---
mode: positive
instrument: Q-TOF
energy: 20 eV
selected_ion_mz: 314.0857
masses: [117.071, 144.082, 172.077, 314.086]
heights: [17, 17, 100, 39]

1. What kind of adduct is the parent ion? [M+H]+
2. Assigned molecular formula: C17H15NO3S
3. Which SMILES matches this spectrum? o1cc(CS(=O)(=O)c2ccccc2)nc1-c1ccc(C)cc1
